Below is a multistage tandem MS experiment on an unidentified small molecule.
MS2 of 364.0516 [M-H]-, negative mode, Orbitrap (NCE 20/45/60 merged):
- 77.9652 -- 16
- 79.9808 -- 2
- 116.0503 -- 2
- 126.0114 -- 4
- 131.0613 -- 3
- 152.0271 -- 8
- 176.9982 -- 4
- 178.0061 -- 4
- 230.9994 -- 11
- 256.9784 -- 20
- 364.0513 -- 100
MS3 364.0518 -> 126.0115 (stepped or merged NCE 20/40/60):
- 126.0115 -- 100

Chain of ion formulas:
C16H15ClN3O3S- -(C10H10N2O3S)-> C6H5ClN-
formula: C16H16ClN3O3S
class: Benzodiazines
smiles: Clc1cc2c(cc1S(N)(=O)=O)C(=O)N(c1ccccc1C)C(C)N2
name: BIDD:GT0410
